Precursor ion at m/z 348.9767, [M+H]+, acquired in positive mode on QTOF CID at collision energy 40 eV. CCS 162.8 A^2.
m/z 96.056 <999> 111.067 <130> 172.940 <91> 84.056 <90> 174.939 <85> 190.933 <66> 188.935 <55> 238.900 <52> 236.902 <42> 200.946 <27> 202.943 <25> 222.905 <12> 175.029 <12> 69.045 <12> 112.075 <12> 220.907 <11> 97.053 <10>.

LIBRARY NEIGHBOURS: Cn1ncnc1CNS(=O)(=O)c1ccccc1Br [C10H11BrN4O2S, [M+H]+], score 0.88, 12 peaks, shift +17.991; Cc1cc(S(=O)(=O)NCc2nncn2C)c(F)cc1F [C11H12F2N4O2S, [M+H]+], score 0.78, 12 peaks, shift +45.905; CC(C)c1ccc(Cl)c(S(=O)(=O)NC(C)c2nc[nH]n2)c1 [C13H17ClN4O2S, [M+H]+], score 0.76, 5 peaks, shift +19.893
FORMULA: C10H10BrFN4O2S
PRECURSOR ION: C10H11BrFN4O2S+
SMILES: Cn1ncnc1CNS(=O)(=O)c1c(F)cccc1Br
